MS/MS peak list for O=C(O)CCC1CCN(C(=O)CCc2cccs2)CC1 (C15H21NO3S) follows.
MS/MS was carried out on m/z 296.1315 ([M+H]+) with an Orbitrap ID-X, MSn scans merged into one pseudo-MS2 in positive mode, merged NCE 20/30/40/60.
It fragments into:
```text
44.9793 : 3
53.0385 : 6
55.0542 : 3
56.0494 : 7
67.0541 : 4
79.0541 : 2
81.0697 : 4
95.0854 : 7
97.0105 : 38
111.0262 : 4
122.0963 : 21
140.1068 : 34
158.1174 : 100
296.1313 : 22
```
